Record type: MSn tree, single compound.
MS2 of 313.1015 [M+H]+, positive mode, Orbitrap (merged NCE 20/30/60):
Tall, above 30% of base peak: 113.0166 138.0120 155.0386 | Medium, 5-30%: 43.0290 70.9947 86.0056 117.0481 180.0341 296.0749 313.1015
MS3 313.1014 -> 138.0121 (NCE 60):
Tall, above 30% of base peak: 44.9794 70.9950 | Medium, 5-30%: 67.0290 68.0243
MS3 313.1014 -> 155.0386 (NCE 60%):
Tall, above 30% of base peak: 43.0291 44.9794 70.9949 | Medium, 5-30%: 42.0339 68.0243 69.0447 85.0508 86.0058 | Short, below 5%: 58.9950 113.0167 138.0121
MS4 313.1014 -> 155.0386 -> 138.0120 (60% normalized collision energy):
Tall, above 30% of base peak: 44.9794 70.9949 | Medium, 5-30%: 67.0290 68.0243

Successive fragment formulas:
C10H17N8S2+ -(C5H13N5S)-> C5H4N3S+
C10H17N8S2+ -(C5H10N4S)-> C5H7N4S+ -(H3N)-> C5H4N3S+
1. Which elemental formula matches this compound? C10H16N8S2
2. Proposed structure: CN=C(NC#N)NCCSCc1csc(N=C(N)N)n1
3. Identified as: Tiotidine
